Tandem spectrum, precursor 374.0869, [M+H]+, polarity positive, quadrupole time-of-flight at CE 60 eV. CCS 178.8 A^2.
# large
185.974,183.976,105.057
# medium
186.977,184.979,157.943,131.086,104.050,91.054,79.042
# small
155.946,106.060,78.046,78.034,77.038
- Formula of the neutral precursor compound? C18H20BrN3O
- Groups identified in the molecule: urea, benzene ring, pyridine, aryl bromide
- Enter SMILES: CC(NC(=O)NC1(C)Cc2ccccc2C1)c1ccc(Br)cn1
- Exam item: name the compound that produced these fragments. 1-[1-(5-bromopyridin-2-yl)ethyl]-3-(2-methyl-2,3-dihydro-1H-inden-2-yl)urea
